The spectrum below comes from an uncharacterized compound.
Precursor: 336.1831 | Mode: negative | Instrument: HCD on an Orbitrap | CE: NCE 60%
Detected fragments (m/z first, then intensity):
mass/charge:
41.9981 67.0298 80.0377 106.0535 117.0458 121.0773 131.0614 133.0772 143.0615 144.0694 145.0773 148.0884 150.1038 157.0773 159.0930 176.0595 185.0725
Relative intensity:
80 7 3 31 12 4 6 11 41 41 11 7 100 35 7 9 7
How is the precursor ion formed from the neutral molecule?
[M-H]-
Calc. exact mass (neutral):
337.1903
Formula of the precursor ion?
C19H22N5O-
What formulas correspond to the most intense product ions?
150.1038 C8H12N3-, 144.0694 C9H8N2-, 41.9981 CNO-
Give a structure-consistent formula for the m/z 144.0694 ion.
C9H8N2-
Telltale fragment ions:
41.9981 = cyanate
Molecular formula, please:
C19H23N5O
Substructures:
amide, benzene ring, piperidine, imidazole
Structure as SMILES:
CCc1nc2ccccc2n1CC(=O)N1CCCCC1c1ncc[nH]1
